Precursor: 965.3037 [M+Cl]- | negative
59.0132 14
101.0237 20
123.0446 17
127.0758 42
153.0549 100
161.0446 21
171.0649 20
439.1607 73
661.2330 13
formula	C42H58O23
class	Organic oxygen compounds / Organooxygen compounds
groups	ester, alcohol, glycoside, benzene ring
smiles	CC(=O)OCC1OC(OC(CC(=O)OCc2ccc(OC3OC(CO)C(O)C(O)C3O)cc2)(CC(C)C)C(=O)OCc2ccc(OC3OC(CO)C(O)C(O)C3O)cc2)C(O)C(O)C1O
name	Gymnoside III
reported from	Gymnadenia conopsea
instrument	Orbitrap ID-X
collision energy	merged NCE 20/30/60
